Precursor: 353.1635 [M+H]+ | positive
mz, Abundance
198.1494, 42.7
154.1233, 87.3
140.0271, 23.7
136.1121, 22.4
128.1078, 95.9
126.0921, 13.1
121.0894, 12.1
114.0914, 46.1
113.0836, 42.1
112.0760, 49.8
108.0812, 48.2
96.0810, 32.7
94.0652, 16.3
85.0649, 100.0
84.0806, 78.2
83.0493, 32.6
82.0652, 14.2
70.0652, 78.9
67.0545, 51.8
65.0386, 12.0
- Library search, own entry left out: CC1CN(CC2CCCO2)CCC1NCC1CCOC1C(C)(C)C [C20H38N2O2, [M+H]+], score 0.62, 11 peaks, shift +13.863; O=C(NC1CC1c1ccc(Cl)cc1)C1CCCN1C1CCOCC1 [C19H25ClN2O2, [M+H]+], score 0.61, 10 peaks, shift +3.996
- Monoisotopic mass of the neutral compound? 352.1554
- Formula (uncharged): C18H25ClN2O3
- What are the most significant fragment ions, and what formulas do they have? 154.1233 C9H16NO+, 128.1078 C7H14NO+, 112.0760 C6H10NO+, 108.0812 C7H10N+, 85.0649 C5H9O+, 84.0806 C5H10N+, 70.0652 C4H8N+, 67.0545 C5H7+
- Functional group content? amide; tertiary amine; benzene ring; aryl chloride
- In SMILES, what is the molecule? C1COC(CN(CC(=O)Nc2ccccc2Cl)CC2CCCO2)C1
- MS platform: Bruker timsTOF Pro 2
- Collision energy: 60 eV
- Collision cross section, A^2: 186.0
